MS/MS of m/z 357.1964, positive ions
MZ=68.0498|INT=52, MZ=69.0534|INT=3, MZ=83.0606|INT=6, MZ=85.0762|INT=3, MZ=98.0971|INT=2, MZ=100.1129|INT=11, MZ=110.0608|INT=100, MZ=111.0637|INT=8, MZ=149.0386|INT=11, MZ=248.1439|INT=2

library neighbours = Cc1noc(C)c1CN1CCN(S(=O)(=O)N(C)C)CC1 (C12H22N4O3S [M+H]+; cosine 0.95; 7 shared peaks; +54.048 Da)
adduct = [M+H]+
formula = C16H28N4O3S
precursor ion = C16H29N4O3S+
smiles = Cc1noc(C)c1CN1CCN(S(=O)(=O)N2CCCC(C)C2)CC1
instrument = Bruker timsTOF Pro 2
collision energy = 40 eV
ccs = 184.1
